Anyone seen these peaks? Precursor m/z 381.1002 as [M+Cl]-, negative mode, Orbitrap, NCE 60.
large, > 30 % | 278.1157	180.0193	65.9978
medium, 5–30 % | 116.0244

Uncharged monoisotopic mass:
346.1309
Molecular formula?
C16H19ClN6O
What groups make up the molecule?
amide; nitrile; piperidine; pyrimidine; aryl chloride
Inferred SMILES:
CC1CCN(C(=O)CC#N)CC1N(C)c1nc(Cl)nc2[nH]ccc12
